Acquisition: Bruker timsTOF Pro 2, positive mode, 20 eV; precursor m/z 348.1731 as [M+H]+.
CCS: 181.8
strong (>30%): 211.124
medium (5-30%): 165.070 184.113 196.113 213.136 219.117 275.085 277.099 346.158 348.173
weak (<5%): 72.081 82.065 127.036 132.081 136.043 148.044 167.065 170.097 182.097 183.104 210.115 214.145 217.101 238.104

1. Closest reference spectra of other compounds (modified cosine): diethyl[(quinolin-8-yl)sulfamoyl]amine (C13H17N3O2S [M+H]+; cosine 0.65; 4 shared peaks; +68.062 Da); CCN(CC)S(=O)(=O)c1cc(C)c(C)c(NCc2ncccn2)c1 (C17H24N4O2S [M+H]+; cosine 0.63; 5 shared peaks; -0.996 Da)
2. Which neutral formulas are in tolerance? C17H27ClFNO3 (-1.5 ppm), C18H25N3O2S (-2.7 ppm), C26H21N (-4.5 ppm), C14H28ClF2NO4 (-4.8 ppm), C15H23F6NO (-7.4 ppm); 52 CHNOPSFCl formulas within 10 ppm
3. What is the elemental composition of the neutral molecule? C18H25N3O2S
4. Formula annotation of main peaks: 277.099 C14H17N2O2S+, 275.085 C14H15N2O2S+, 213.136 C14H17N2+, 211.124 C14H15N2+, 196.113 C14H14N+, 184.113 C13H14N+, 165.070 C13H9+, 136.043 C4H10NO2S+
5. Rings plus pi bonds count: 8
6. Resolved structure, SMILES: CCN(CC)S(=O)(=O)N1CC=C(c2c(C)[nH]c3ccccc23)CC1
